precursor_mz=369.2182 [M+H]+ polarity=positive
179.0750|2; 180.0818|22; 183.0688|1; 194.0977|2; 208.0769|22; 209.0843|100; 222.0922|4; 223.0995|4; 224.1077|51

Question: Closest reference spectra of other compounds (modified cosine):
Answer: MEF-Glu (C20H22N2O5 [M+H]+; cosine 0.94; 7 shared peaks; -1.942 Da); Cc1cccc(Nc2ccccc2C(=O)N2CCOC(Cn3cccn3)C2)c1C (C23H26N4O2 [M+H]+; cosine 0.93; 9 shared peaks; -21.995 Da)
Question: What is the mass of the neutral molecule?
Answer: 368.2100
Question: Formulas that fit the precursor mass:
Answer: C22H28N2O3 (+2.5 ppm), C20H30F2N2S (+3.1 ppm), C13H33N6O2PS (-3.8 ppm), C15H25FN8O2 (+6.7 ppm), C17H26F2N6O (-7.3 ppm); 45 CHNOPSFCl formulas within 10 ppm
Question: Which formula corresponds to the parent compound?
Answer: C22H28N2O3
Question: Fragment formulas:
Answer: 224.1077 C15H14NO+, 222.0922 C15H12NO+, 209.0843 C14H11NO+, 208.0769 C14H10NO+, 180.0818 C13H10N+
Question: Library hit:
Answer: 2-[(2,3-dimethylphenyl)amino]-N-{[3-(2-hydroxyethyl)oxolan-3-yl]methyl}benzamide
Question: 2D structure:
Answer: Cc1cccc(Nc2ccccc2C(=O)NCC2(CCO)CCOC2)c1C
Question: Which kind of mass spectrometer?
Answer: Bruker timsTOF Pro 2
Question: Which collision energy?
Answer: 60 eV
Question: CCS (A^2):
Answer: 193.6
